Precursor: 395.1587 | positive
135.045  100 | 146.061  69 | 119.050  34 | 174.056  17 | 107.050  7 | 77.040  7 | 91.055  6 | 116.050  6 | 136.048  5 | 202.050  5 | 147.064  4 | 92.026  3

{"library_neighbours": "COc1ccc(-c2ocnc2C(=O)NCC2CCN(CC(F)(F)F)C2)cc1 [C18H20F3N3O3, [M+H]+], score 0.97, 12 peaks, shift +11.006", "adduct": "[M+H]+", "formula": "C20H21F3N2O3", "fragments": "202.050 C11H8NO3+", "smiles": "COc1ccc(-c2ocnc2C(=O)N2CCC(C(F)(F)F)C3(CCC3)C2)cc1", "name": "6-[5-(4-methoxyphenyl)-1,3-oxazole-4-carbonyl]-9-(trifluoromethyl)-6-azaspiro[3.5]nonane", "instrument": "Bruker timsTOF Pro 2", "collision_energy": "60 eV", "ccs": "182.6"}
